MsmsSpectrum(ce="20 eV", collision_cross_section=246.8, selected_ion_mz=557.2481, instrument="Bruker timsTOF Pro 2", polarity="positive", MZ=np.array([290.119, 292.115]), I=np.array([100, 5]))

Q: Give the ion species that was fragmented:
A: [2M+Na]+
Q: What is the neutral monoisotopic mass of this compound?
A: 267.1293
Q: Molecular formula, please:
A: C14H21NO2S
Q: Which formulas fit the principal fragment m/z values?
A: 290.119 C14H21NNaO2S+
